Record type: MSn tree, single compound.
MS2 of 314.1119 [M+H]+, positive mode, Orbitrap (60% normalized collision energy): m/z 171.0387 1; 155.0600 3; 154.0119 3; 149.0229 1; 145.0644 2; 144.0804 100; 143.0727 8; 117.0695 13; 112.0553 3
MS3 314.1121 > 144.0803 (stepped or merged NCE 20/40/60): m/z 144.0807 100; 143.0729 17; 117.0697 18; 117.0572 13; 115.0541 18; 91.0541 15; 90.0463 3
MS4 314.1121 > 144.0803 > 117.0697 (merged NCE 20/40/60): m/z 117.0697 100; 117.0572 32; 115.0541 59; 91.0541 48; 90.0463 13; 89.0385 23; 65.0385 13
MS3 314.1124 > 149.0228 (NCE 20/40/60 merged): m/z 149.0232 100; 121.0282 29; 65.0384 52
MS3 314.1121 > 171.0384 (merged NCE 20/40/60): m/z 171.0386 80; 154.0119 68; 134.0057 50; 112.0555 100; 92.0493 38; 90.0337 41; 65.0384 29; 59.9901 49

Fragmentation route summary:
C17H17FN3S+ -(C7H7FN2S)-> C10H10N+ -(CHN)-> C9H9+
C17H17FN3S+ -(C10H9N)-> C7H8FN2S+
What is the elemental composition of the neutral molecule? C17H16FN3S. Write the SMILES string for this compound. Fc1ccccc1NC(=S)NCCc1c[nH]c2ccccc12.
